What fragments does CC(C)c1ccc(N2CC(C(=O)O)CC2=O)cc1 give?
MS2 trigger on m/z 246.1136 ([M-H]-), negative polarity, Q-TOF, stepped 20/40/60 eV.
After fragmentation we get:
mz	norm. int.
99.0092	41
134.0978	10
202.1241	100
216.1028	11
246.1142	63
